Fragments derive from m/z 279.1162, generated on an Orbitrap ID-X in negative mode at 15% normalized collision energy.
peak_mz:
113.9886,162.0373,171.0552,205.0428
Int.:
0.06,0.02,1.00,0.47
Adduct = [M-H]-
Candidate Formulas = C9H21ClN6S (-0.8 ppm), C15H21O3P (+2.3 ppm), C14H20N2O2S (-3.8 ppm), C12H14F2N6 (-4.7 ppm); 12 CHNOPSFCl formulas within 5 ppm
Formula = C14H20N2O2S
Smiles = C(C)(C)(C)OC(=O)NC(Cc1ccccc1)C(N)=S
